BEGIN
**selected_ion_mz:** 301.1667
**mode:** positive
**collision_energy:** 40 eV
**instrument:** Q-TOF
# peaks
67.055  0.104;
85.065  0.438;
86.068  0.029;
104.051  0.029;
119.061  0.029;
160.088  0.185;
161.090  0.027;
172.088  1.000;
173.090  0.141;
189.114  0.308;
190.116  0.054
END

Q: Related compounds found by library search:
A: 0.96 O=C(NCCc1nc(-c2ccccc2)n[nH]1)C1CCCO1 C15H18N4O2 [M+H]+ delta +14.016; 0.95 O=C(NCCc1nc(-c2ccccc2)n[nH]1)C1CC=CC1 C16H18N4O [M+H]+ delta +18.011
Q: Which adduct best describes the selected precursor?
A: [M+H]+
Q: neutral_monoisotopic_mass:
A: 300.1586
Q: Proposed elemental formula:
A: C16H20N4O2
Q: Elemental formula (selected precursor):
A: C16H21N4O2+
Q: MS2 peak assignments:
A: 189.114 C10H13N4+; 172.088 C10H10N3+; 160.088 C9H10N3+; 85.065 C5H9O+; 67.055 C5H7+
Q: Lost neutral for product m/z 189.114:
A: C6H8O2
Q: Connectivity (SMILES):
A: C1(C)CCC(C(=O)NCCc2nc(-c3ccccc3)n[nH]2)O1
